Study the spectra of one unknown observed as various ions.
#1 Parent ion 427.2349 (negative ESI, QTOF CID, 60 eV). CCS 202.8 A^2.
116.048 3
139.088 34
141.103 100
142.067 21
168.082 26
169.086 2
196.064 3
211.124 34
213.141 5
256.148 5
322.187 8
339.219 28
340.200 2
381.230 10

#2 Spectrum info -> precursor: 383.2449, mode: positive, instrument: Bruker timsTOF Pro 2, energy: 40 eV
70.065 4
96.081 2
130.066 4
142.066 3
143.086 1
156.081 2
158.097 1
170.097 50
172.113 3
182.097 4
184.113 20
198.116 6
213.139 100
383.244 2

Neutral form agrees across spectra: 382.2367 from 427.2349 as [M+HCOO]-, 382.2376 from 383.2449 as [M+H]+.
Question: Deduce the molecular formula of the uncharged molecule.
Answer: C22H30N4O2
Question: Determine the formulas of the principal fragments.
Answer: from the [M+H]+ precursor, 213.139 C14H17N2+; 198.116 C13H14N2+; 184.113 C13H14N+; 170.097 C12H12N+; 70.065 C4H8N+
Question: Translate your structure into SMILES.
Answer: CC(=O)NC1CCCN(C(=O)CN2CCC(c3c[nH]c4ccccc34)CC2)C1
